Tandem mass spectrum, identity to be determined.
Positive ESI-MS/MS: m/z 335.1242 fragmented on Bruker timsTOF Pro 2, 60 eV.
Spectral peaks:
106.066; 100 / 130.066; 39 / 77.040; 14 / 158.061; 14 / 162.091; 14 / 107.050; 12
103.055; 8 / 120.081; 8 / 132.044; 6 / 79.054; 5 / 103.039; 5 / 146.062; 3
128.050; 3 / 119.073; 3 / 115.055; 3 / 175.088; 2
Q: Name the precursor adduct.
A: [M+H]+
Q: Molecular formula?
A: C16H18N2O6
Q: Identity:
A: 2-({4-[(2,5-dioxopyrrolidin-1-yl)methyl]phenyl}carbamoyl)-2-methoxy-2-methylacetic acid
Q: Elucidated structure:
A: COC(C)(C(=O)O)C(=O)Nc1ccc(CN2C(=O)CCC2=O)cc1
